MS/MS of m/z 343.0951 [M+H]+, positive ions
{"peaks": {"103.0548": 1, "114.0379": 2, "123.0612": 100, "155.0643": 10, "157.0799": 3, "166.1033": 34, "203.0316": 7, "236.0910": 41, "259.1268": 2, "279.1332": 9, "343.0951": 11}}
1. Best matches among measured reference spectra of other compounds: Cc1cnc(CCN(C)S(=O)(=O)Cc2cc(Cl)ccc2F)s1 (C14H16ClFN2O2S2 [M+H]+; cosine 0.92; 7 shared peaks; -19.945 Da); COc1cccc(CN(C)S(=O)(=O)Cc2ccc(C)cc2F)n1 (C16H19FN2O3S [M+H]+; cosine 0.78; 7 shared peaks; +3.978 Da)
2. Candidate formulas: C16H15N4O3P (-1.0 ppm), C15H19FN2O2S2 (+1.8 ppm), C15H11F5N4 (-7.5 ppm), C11H15FN8S2 (+9.7 ppm); 100 CHNOPSFCl formulas within 10 ppm
3. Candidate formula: C15H19FN2O2S2
4. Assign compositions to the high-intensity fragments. 157.0799 C7H13N2S+, 155.0643 C7H11N2S+, 123.0612 C8H8F+
5. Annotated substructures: sulfonamide; benzene ring; thiazole; aryl fluoride
6. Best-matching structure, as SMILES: O=S(=O)(Cc1ccc(C)cc1F)N(C)CCc1ncc(C)s1
7. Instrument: Bruker timsTOF Pro 2
8. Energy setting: 20 eV
9. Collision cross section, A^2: 174.3
